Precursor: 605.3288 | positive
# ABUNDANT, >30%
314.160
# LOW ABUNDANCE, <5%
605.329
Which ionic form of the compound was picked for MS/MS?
[2M+Na]+
Identify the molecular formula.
C14H21N5O2
Q: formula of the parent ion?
C28H42N10NaO4+
Identify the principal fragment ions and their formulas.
314.160 C14H21N5NaO2+
Instrument:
Bruker timsTOF Pro 2
Collision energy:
20 eV
Collision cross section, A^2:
256.7
